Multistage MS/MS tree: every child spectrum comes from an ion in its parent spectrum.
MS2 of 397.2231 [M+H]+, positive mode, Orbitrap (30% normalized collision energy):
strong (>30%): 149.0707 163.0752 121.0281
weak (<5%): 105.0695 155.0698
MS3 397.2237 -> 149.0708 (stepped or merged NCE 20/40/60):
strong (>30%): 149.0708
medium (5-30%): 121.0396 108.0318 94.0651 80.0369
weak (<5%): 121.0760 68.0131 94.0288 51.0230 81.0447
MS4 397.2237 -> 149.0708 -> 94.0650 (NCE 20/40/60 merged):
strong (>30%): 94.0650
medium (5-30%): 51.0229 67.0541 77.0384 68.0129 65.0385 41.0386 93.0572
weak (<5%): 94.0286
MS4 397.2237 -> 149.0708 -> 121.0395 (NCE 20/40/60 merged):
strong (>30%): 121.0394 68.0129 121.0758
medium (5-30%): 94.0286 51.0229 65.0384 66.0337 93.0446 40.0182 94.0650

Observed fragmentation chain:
C22H29N4O3+ -(C14H20N2O2)-> C8H9N2O+ -(C2HNO)-> C6H8N+
C22H29N4O3+ -(C14H20N2O2)-> C8H9N2O+ -(C2H4)-> C6H5N2O+
1. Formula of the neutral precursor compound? C22H28N4O3
2. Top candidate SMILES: C1CN(C(=O)c2ccc(OC(C)C)cc2)CCN1C(=O)c1cnn2c1CCCC2
